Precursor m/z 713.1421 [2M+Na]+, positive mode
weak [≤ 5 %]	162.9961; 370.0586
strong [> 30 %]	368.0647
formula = C14H14F3N3O2S
smiles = CC(NC(=O)NCc1cscn1)c1ccc(OC(F)(F)F)cc1
instrument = Bruker timsTOF Pro 2
collision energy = 60 eV
ccs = 244.5
